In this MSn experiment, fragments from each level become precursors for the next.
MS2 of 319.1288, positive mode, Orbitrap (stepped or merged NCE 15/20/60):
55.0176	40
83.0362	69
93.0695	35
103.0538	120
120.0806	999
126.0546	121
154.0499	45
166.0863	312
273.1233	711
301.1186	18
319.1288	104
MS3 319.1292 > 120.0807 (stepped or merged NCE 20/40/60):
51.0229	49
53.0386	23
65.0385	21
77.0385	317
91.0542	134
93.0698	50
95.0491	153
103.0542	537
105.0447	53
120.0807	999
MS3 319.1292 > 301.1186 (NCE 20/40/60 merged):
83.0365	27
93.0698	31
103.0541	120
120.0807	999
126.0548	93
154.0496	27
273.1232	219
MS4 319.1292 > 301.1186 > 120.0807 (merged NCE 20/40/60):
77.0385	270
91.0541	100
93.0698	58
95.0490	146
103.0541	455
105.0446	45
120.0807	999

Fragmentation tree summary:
C16H19N2O5+ -(C8H9NO5)-> C8H10N+
C16H19N2O5+ -(H2O)-> C16H17N2O4+ -(C8H7NO4)-> C8H10N+
adduct: [M+H]+
formula: C16H18N2O5
smiles: COc1cc(CCC(=O)NC(Cc2ccccc2)C(=O)O)on1
